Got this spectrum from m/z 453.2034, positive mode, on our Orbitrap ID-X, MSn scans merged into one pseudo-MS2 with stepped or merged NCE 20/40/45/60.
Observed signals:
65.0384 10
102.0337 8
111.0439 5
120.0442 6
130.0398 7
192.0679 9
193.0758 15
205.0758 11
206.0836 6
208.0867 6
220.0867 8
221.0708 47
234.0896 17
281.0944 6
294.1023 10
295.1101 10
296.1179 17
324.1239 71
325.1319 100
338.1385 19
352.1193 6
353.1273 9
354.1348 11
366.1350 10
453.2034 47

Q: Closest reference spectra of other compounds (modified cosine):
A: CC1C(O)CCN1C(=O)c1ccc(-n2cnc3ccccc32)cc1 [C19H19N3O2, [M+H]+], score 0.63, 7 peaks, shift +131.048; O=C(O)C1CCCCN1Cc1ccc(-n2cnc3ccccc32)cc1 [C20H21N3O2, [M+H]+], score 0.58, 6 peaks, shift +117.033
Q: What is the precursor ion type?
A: [M+H]+
Q: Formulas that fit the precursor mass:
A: C26H24N6O2 (+0.1 ppm), C14H27F2N10O3P (-2.7 ppm), C16H30FN6O6P (+2.8 ppm), C17H30ClF5N4O2 (-3.6 ppm); 106 CHNOPSFCl formulas within 5 ppm
Q: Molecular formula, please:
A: C26H24N6O2
Q: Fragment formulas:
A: 366.1350 C22H16N5O+, 354.1348 C21H16N5O+, 338.1385 C21H16N5+, 324.1239 C20H14N5+, 221.0708 C14H9N2O+, 205.0758 C14H9N2+, 193.0758 C13H9N2+, 65.0384 C5H5+
Q: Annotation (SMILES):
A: CC(C)NC(=O)COc1cccc(-c2nc(Nc3ccc4[nH]ncc4c3)c3ccccc3n2)c1
